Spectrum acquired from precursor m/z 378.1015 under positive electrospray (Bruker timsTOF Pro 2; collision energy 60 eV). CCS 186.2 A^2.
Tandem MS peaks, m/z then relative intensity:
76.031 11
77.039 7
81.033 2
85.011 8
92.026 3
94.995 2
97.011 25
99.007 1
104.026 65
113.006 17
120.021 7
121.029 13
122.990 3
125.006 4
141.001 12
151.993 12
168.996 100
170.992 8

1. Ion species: [M+H]+
2. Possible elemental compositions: C14H15F4N5OS (+2.3 ppm), C18H19NO6S (+2.4 ppm), C11H22ClFN3O6P (+6.2 ppm), C13H17F2N5O4S (-7.2 ppm), C14H21FN3O4PS (-8.5 ppm); 124 CHNOPSFCl formulas within 10 ppm
3. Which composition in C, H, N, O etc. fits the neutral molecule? C18H19NO6S
4. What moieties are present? ester; amide; sulfone; methoxy; benzene ring
5. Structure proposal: CCS(=O)(=O)c1ccccc1C(=O)Nc1cccc(OCC(=O)OC)c1
